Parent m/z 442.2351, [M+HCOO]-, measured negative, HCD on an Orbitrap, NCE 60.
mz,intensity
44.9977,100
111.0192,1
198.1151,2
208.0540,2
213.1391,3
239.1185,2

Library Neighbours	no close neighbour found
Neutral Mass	397.2365
Candidate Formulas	C15H33ClFN7O2 (+0.2 ppm), C23H31N3O3 (+0.9 ppm), C21H36NO4P (-3.3 ppm), C14H36N7O2PS (-5.0 ppm); 25 CHNOPSFCl formulas within 5 ppm
Formula	C23H31N3O3
Groups	amide, benzene ring, morpholine, imidazole
Smiles	O=C(Cn1c(C2CCCCC2)nc2ccccc21)N1CCOC2(CCOCC2)C1
